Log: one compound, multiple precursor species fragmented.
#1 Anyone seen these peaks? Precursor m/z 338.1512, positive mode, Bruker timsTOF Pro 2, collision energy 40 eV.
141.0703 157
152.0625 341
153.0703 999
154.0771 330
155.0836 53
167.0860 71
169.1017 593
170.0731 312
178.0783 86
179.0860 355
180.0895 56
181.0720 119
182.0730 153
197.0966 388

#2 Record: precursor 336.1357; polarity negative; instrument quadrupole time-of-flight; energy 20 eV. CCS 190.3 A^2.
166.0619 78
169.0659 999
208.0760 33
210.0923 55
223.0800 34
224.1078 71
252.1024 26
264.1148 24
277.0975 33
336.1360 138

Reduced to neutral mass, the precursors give 337.1439 from 338.1512 as [M+H]+, 337.1430 from 336.1357 as [M-H]-.
1. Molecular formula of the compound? C19H19N3O3
2. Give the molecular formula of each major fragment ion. from the [M+H]+ precursor, 197.0966 C14H13O+; 179.0860 C14H11+; 169.1017 C13H13+; 153.0703 C12H9+; 152.0625 C12H8+
3. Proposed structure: Cc1noc(CNC(=O)C(C)Oc2ccc(-c3ccccc3)cc2)n1
4. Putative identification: (2S)-2-{[1,1'-biphenyl]-4-yloxy}-N-[(3-methyl-1,2,4-oxadiazol-5-yl)methyl]propanamide
